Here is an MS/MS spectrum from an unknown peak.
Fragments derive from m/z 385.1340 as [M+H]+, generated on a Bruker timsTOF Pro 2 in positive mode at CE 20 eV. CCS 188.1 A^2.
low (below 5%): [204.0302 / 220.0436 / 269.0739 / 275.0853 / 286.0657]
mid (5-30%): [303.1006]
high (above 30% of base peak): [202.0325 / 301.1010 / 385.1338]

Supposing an [M+H]+ ion, M works out to 385.1340 - 1.0073 = 384.1267 Da.
Mass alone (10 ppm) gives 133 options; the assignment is C19H20N4O3S, error +2.9 ppm, RDBE 12.
Which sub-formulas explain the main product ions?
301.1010 C16H17N2O2S+, loss of C3H4N2O
269.0739 C15H13N2OS+, loss of C4H8N2O2
202.0325 C11H8NOS+, loss of C8H13N3O2
Fragment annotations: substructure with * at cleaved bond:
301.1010 *C1CC(OC)CN1C(=O)c1csc(Cc2ccccc2)n1
269.0739 *C1CC(*)N(C(=O)c2csc(Cc3ccccc3)n2)C1
202.0325 *C(=O)c1csc(Cc2ccccc2)n1
Conclusion: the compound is COC1CC(c2nnc(C)o2)N(C(=O)c2csc(Cc3ccccc3)n2)C1, formula C19H20N4O3S.
